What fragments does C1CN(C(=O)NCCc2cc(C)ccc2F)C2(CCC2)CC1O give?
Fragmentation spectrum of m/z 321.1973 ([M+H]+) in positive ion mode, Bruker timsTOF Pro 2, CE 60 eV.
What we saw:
mz,intensity,formula
77.0391,54,C6H5+
79.0548,76,
91.0547,91,C7H7+
96.0814,73,C6H10N+
115.0548,100,C9H7+
117.0704,51,C9H9+
124.1123,40,C8H14N+
137.0763,40,C9H10F+
CCS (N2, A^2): 172.8
